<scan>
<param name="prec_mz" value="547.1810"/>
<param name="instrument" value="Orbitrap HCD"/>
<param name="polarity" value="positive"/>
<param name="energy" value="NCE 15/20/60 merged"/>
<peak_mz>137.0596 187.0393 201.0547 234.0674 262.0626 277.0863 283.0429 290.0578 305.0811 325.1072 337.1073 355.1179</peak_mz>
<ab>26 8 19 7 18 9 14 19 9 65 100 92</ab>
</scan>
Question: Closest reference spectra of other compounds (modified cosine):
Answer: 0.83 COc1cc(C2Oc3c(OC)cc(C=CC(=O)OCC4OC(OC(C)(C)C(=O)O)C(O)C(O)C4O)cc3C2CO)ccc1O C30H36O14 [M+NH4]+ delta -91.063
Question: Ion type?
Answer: [M+H]+
Question: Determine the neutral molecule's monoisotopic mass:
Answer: 546.1737
Question: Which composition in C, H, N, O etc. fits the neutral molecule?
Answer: C27H30O12
Question: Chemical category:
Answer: Phenylpropanoids and polyketides > 2-arylbenzofuran flavonoids
Question: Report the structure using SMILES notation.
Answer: COc1cc(C2Oc3c(OC)cc(C=CC(=O)OC4CC(O)(C(=O)O)CC(O)C4O)cc3C2CO)ccc1O
